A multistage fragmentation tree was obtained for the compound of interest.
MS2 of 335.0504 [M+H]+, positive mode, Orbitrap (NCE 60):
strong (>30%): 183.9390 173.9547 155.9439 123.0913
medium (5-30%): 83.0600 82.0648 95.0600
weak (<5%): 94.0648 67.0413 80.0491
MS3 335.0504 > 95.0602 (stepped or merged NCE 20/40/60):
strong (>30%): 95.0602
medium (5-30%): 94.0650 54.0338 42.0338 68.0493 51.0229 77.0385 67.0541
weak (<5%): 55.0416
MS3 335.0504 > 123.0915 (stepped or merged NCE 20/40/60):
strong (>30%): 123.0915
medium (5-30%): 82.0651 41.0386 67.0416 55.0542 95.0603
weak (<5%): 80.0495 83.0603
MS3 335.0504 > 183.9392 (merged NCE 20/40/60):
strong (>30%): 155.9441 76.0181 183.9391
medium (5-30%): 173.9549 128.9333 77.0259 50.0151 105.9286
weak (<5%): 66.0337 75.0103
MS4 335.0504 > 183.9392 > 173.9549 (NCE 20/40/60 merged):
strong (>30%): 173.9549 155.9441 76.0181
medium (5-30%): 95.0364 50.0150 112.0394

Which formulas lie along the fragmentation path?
C14H16BrN4O+ -(C9H9BrN2O)-> C5H7N2+
C14H16BrN4O+ -(C7H5BrN2O)-> C7H11N2+
C14H16BrN4O+ -(C8H13N3)-> C6H3BrNO+
Formula	C14H15BrN4O
Smiles	Cc1nccn1CC1CN(C(=O)c2cncc(Br)c2)C1
